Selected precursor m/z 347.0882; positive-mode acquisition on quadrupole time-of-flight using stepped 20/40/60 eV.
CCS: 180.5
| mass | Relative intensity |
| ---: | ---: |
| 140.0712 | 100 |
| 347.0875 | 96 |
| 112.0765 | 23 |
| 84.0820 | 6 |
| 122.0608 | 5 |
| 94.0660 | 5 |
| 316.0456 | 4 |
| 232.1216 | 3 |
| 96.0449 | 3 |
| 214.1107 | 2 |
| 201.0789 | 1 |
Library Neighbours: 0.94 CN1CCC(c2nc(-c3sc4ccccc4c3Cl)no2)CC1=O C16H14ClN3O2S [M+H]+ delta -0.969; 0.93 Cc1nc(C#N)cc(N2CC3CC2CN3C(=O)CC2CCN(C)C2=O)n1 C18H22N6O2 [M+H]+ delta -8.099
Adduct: [M+H]+
Neutral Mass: 346.0799
Candidate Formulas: C13H15FN2O8 (-0.9 ppm), C14H16F2N2O4S (+3.0 ppm), C18H19O3PS (+4.8 ppm), C13H14N8S2 (+7.6 ppm), C9H15ClN10OS (-8.8 ppm); 111 CHNOPSFCl formulas within 10 ppm
Formula: C14H16F2N2O4S
Fragments: 316.0456 C13H12F2NO4S+, 112.0765 C6H10NO+, 84.0820 C5H10N+
Diagnostic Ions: 84.0820 = tetrahydropyridinium (piperidine type)
Smiles: CN1CCC(C(=O)Nc2cccc(S(=O)(=O)C(F)F)c2)CC1=O
